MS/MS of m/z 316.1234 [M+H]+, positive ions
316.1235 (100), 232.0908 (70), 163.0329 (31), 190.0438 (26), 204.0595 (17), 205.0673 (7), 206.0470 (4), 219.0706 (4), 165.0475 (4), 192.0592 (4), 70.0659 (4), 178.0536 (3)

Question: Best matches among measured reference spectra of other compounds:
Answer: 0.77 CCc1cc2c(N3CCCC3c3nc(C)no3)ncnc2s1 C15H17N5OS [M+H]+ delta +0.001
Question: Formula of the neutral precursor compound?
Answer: C15H17N5OS
Question: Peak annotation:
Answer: 232.0908 C12H14N3S+; 204.0595 C10H10N3S+; 192.0592 C9H10N3S+; 190.0438 C9H8N3S+; 165.0475 C8H9N2S+; 163.0329 C8H7N2S+; 70.0659 C4H8N+
Question: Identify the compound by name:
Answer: 5-(1-{5,6-dimethylthieno[2,3-d]pyrimidin-4-yl}pyrrolidin-2-yl)-3-methyl-1,2,4-oxadiazole
Question: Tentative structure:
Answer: Cc1noc(C2CCCN2c2ncnc3sc(C)c(C)c23)n1
Question: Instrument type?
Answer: Bruker timsTOF Pro 2
Question: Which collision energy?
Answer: 20/40/60 eV combined
Question: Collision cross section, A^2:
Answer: 171.6
